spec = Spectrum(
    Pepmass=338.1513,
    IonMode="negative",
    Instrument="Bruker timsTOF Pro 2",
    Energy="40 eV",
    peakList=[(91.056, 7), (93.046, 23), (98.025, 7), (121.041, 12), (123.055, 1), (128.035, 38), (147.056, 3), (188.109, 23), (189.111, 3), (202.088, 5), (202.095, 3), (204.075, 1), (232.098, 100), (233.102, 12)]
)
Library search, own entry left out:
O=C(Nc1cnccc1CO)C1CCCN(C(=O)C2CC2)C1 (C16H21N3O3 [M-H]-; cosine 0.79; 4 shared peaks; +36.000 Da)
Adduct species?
[M-H]-
Which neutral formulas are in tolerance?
C10H23FN7O3P (+0.5 ppm), C19H21N3O3 (+0.8 ppm), C13H22N7O2P (+3.9 ppm), C16H31Cl2NS (+9.3 ppm); 45 CHNOPSFCl formulas within 10 ppm
What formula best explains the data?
C19H21N3O3
Ion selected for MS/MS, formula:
C19H20N3O3-
What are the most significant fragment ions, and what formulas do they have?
188.109 C12H14NO-, 121.041 C6H5N2O-, 98.025 C4H4NO2-, 93.046 C5H5N2-, 91.056 C7H7-
Unsaturation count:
11
Please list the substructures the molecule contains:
amide, lactam, alcohol, benzene ring, pyridine
Structure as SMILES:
O=C(Nc1cnccc1CO)C1CC(=O)N(CCc2ccccc2)C1
